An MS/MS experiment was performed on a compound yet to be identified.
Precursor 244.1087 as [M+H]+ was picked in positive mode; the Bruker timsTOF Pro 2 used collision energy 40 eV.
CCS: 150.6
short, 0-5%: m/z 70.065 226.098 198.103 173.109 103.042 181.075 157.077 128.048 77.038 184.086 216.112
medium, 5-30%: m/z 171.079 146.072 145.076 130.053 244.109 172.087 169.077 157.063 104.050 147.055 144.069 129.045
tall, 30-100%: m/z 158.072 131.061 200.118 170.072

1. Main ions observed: 200.118 C12H14N3+; 172.087 C10H10N3+; 170.072 C10H8N3+; 169.077 C11H9N2+; 158.072 C9H8N3+; 146.072 C8H8N3+; 131.061 C8H7N2+; 130.053 C8H6N2+
2. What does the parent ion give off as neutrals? CO2 (carbon dioxide) to 200.118; C2H5NO2 (glycine) to 169.077
3. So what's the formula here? C13H13N3O2
4. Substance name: 1-(quinazolin-4-yl)pyrrolidine-2-carboxylic acid
5. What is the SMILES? O=C(O)C1CCCN1c1ncnc2ccccc12
